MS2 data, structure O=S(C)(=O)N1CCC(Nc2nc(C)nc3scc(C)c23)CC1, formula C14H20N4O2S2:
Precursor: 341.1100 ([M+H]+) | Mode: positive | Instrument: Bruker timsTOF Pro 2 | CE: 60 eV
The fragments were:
+++ (above 30% of base peak): [163.0331 [C8H7N2S+], 180.0598 [C8H10N3S+], 84.0809 [C5H10N+], 206.0754 [C10H12N3S+]]
++ (5-30%): [139.0328 [C6H7N2S+], 179.0641, 136.0219, 138.0249, 165.0478 [C8H9N2S+], 112.0218 [C5H6NS+], 165.0296, 204.0592 [C10H10N3S+]]
Ion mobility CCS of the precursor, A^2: 176.0
